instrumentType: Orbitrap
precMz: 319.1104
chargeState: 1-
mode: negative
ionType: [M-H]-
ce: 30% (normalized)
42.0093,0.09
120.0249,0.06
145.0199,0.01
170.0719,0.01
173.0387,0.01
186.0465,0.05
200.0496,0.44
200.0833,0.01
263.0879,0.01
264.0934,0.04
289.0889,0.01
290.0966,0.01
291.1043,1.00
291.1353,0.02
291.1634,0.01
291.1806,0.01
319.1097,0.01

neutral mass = 320.1186
formula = C17H13FN6
smiles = Cc1ccc(-n2nnnc2-c2cn[nH]c2-c2ccc(F)cc2)cc1
